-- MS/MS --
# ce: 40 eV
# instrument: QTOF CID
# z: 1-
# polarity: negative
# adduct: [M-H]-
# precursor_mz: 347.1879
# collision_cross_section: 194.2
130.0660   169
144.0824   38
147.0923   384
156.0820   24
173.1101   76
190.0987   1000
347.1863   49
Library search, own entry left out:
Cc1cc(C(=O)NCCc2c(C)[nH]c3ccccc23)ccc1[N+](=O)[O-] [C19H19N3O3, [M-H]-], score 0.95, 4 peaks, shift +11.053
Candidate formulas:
C21H24N4O (+0.5 ppm), C11H25FN10S (-4.8 ppm), C18H30F2O2S (+4.9 ppm); 35 CHNOPSFCl formulas within 10 ppm
Which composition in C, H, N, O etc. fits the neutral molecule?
C21H24N4O
Structure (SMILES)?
C1(CNc2ccc(C(=O)NCCc3c[nH]c4ccc(C)cc34)cn2)CC1
